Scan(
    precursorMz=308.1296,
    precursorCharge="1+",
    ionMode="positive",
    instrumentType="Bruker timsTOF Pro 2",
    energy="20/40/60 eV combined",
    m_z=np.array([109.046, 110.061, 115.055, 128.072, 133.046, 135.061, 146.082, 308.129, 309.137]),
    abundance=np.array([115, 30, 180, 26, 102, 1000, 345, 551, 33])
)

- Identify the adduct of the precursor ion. [M+H]+
- Hallmark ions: 109.046 = fluorobenzyl
- Predicted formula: C16H18FNO4
- Ring/double-bond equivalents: 8
- Predicted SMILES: O=C(C1CCc2cc(F)ccc21)N1CCC(O)(C(=O)O)CC1
